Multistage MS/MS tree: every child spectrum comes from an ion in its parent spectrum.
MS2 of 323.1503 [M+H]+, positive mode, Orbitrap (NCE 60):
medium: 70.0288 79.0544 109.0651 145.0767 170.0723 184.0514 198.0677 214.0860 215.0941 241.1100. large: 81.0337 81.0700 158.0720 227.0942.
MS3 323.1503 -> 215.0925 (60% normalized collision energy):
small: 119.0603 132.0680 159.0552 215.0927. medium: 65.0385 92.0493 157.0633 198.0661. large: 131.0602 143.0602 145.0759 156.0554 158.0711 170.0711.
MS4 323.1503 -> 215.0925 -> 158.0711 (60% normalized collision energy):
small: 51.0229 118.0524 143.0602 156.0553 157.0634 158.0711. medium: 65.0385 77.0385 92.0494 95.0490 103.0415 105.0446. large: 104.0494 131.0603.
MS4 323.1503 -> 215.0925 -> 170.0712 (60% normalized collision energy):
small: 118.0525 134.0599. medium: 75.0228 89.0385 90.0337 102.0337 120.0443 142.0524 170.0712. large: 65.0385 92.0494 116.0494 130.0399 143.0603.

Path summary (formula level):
C18H19N4O2+ -(C7H8O)-> C11H11N4O+ -(C2H3NO)-> C9H8N3+
C18H19N4O2+ -(C7H8O)-> C11H11N4O+ -(CH3NO)-> C10H8N3+
Formula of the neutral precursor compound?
C18H18N4O2
Canonical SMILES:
CC(Cc1ccco1)N1CC(O)=C(c2nc3ccccc3[nH]2)C1=N
